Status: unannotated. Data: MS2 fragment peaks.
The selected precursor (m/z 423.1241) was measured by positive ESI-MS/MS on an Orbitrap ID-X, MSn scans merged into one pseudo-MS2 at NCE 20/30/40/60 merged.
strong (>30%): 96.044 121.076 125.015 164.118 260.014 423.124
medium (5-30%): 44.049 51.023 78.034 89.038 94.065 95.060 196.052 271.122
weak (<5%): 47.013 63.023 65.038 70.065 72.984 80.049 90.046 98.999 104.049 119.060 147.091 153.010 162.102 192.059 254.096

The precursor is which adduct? [M+H]+. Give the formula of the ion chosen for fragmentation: C19H24ClN4O3S+. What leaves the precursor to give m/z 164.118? C10H10ClNO3S. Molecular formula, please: C19H23ClN4O3S. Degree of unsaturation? 10. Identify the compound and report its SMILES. O=C(Cc1ccccc1Cl)NCCS(=O)(=O)N1CCN(c2ccccn2)CC1.
